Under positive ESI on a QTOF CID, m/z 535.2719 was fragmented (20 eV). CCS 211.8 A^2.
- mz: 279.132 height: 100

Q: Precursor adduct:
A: [2M+Na]+
Q: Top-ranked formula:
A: C12H20N2O4
Q: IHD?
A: 4
